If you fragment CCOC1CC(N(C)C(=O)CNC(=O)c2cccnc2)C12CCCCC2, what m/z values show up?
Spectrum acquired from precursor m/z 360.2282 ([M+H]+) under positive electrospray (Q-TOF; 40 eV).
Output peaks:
+ (<5%): [107.0605 / 163.0506 / 81.0706 / 78.0345]
++ (5-30%): [106.0290 / 93.0703 / 152.1437 / 121.1015 / 79.0547 / 95.0856]
+++ (>30%): [135.0557]
Collision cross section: 205.7
